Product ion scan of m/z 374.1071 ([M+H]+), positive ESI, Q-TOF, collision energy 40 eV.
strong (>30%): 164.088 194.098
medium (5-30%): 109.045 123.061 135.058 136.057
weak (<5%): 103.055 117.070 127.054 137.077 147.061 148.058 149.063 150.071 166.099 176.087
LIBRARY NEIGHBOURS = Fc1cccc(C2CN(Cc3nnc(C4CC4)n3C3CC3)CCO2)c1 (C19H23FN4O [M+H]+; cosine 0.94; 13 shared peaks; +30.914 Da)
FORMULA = C19H17ClFN3O2
GROUPS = tertiary amine, benzene ring, morpholine, aryl fluoride, aryl chloride
SMILES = Fc1cccc(C2CN(Cc3nc(-c4cccc(Cl)c4)no3)CCO2)c1
